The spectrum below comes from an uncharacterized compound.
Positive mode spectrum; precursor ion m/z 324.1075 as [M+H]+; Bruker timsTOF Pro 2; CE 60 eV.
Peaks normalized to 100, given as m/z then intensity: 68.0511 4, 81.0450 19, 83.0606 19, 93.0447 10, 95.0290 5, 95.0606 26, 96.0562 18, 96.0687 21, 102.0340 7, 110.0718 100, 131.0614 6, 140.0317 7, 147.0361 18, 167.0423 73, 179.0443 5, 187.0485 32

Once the [M+H]+ adduct is accounted for, M = 324.1075 - 1.0073 = 323.1002 Da.
Formula: C14H12F3N5O, +2.6 ppm, RDBE 10 (one of 54 candidates at 10 ppm).
Fragment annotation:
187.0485 C8H6F3N2+, loss of C6H7N3O
110.0718 C5H8N3+, loss of C9H5F3N2O
102.0340 C7H4N+, loss of C7H9F3N4O
96.0562 C4H6N3+, loss of C10H7F3N2O
83.0606 C4H7N2+, loss of C10H6F3N3O
81.0450 C4H5N2+, loss of C10H8F3N3O
Annotation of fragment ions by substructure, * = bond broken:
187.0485 *n1c(C(F)(F)F)nc2ccccc21
96.0562 *Nc1cnn(C)c1
83.0606 *c1cnn(C)c1
81.0450 *c1cnn(C)c1
Top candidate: N-(1-methyl-1H-pyrazol-4-yl)-2-[2-(trifluoromethyl)-1H-1,3-benzodiazol-1-yl]acetamide, C14H12F3N5O, SMILES Cn1cc(NC(=O)Cn2c(C(F)(F)F)nc3ccccc32)cn1
